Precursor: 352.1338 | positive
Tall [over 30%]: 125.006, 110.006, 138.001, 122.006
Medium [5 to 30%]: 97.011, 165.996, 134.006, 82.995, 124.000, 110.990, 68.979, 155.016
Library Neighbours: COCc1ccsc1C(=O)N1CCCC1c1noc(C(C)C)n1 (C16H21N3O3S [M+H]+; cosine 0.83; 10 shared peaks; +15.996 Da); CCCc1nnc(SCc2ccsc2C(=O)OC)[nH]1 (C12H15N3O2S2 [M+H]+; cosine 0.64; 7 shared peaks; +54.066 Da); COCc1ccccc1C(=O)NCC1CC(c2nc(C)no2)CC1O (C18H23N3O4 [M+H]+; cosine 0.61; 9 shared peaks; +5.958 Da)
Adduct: [M+H]+
Neutral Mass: 351.1253
Candidate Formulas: C16H21N3O4S (+3.5 ppm), C10H22N7O3PS (+6.5 ppm), C10H24Cl2FN5O3 (+7.1 ppm), C13H17N7O5 (-7.4 ppm), C14H21N7S2 (-9.9 ppm); 74 CHNOPSFCl formulas within 10 ppm
Formula: C16H21N3O4S
Rdbe: 8
Smiles: COCc1ccsc1C(=O)N1CCOCC1c1nnc(C(C)C)o1
Instrument: Bruker timsTOF Pro 2
Collision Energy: 60 eV
Ccs: 178.2
